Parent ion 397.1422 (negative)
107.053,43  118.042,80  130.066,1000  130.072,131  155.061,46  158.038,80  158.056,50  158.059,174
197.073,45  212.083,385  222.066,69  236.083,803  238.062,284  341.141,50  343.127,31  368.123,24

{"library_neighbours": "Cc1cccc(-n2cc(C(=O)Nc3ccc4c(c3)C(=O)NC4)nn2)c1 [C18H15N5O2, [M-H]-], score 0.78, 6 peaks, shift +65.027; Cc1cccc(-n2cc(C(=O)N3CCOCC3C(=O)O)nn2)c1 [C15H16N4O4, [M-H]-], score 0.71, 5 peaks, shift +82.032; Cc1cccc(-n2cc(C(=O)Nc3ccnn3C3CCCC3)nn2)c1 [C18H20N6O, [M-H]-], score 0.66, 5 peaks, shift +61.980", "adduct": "[M-H]-", "formula": "C22H18N6O2", "smiles": "Cc1cccc(-n2cc(C(=O)Nc3ccc(NC(=O)c4ccccc4)nc3)nn2)c1", "instrument": "Bruker timsTOF Pro 2", "collision_energy": "40 eV", "ccs": "213.5"}
